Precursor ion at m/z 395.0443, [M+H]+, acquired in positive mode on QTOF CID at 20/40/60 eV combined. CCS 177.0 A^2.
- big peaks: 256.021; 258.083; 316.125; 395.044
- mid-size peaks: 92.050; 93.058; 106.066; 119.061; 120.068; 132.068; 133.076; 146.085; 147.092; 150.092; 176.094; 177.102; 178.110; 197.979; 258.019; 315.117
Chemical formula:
C14H20BrFN2O3S
Which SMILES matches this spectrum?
C1CN(c2ccc(Br)c(NS(=O)(=O)CCCCF)c2)CCO1
